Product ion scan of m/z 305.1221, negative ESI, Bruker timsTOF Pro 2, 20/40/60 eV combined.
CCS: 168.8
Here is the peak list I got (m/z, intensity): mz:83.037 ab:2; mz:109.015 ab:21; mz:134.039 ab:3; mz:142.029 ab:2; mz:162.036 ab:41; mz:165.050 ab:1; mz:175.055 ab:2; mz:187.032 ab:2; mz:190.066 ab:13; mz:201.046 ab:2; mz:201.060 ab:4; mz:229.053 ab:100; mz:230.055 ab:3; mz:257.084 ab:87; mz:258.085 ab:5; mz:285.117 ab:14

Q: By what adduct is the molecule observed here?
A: [M-H]-
Q: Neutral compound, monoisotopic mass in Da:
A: 306.1292
Q: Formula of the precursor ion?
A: C15H15F2N4O-
Q: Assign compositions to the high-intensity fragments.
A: 257.084 C13H10FN4O-, 229.053 C11H6FN4O-, 162.036 C9H5FNO-
Q: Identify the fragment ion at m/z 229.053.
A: C11H6FN4O-
Q: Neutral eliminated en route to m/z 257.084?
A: C2H5F
Q: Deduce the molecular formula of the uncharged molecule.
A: C15H16F2N4O
Q: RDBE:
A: 9
Q: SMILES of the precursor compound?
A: CCn1cnnc1NC(=O)C1(c2ccc(F)cc2F)CCC1
Q: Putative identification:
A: 1-(2,4-difluorophenyl)-N-(4-ethyl-4H-1,2,4-triazol-3-yl)cyclobutane-1-carboxamide
